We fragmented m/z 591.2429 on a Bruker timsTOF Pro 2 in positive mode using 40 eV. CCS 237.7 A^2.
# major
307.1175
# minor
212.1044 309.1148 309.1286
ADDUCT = [2M+Na]+
NEUTRAL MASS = 284.1273
FORMULA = C15H16N4O2
SMILES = C1CCn2c1nnc2CNC(=O)C1Cc2ccccc2O1
